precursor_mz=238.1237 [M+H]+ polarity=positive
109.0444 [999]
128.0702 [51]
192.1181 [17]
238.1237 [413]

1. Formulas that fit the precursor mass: C13H16FNO2 (-0.4 ppm), C6H16FN7S (-3.2 ppm), C8H17ClFN5 (+3.3 ppm); 4 CHNOPSFCl formulas within 5 ppm
2. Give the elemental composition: C13H16FNO2
3. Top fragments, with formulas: 128.0702 C6H10NO2+, 109.0444 C7H6F+
4. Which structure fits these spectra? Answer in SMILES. C(c1ccc(F)cc1)N1CCCCC1C(=O)O
5. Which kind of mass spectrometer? Orbitrap ID-X
6. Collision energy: NCE 20
